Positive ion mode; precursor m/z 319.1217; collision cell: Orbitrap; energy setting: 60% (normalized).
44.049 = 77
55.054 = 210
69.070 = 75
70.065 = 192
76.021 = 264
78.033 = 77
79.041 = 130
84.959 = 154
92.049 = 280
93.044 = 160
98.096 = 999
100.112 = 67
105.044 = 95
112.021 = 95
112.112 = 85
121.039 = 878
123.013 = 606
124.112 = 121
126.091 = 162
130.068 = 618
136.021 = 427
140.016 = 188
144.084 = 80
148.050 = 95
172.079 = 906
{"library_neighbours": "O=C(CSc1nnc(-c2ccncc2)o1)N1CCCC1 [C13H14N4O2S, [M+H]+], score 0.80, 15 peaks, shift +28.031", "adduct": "[M+H]+", "neutral_mass": "318.1150", "formula": "C15H18N4O2S", "fragments": "172.079 C8H14NOS+, 130.068 C6H12NS+, 123.013 C6H5NS+, 98.096 C6H12N+, 92.049 C6H6N+", "smiles": "O=C(CSc1nnc(-c2ccncc2)o1)N1CCCCCC1"}
